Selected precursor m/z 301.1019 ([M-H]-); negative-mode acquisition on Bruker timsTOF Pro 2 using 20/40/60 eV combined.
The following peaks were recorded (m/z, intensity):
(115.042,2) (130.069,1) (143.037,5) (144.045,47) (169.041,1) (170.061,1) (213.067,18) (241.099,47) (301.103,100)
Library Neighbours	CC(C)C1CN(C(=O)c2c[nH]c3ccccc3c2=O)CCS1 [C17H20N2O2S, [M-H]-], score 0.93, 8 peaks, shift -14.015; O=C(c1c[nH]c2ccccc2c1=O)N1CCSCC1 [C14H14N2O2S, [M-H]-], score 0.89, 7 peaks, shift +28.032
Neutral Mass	302.1089
Candidate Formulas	C16H18N2O2S (+0.9 ppm), C15H20ClFO3 (+2.2 ppm), C13H17ClF2N4 (-6.0 ppm), C10H23ClN2O4S (+8.2 ppm), C14H17F3N2S (+9.0 ppm); 49 CHNOPSFCl formulas within 10 ppm
Formula	C16H18N2O2S
Fragments	241.099 C14H13N2O2-; 213.067 C12H9N2O2-; 144.045 C9H6NO-
Groups	amide; thioether; benzene ring; pyridine
Smiles	CC1(C)CN(C(=O)c2c[nH]c3ccccc3c2=O)CCS1
